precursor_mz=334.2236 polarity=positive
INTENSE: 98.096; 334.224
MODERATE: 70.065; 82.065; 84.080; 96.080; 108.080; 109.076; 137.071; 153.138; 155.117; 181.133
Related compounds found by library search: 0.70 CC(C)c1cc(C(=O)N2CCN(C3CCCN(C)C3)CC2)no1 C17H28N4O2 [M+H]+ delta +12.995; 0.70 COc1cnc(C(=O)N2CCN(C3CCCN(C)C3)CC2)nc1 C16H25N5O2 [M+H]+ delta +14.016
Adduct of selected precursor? [M+H]+
Empirical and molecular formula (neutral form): C17H27N5O2
Which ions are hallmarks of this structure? 84.080 = tetrahydropyridinium (piperidine type)
Enter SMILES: CCN1CCCC(N2CC(NC(=O)Cc3cc(C)nn3C)C2)C1=O
Instrument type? Orbitrap ID-X
CE: merged NCE 20/45/60
